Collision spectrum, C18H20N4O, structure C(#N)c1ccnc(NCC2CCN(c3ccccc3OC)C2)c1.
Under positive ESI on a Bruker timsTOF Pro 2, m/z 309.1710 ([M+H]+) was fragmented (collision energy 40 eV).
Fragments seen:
103.029 121
105.045 86
120.045 186
121.053 443
132.056 999
134.060 196
136.076 732
144.056 489
158.072 231
160.076 128
162.092 243
174.092 233
175.099 153
186.103 270
188.107 201
190.123 393
Collision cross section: 171.5
